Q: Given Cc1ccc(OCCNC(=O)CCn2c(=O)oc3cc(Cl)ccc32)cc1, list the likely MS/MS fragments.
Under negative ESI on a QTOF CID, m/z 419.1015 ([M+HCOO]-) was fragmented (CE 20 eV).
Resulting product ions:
107.0511 23 C7H7O-
167.9862 76 C7H3ClNO2-
196.0172 12 C9H7ClNO2-
373.0969 100 C19H18ClN2O4-
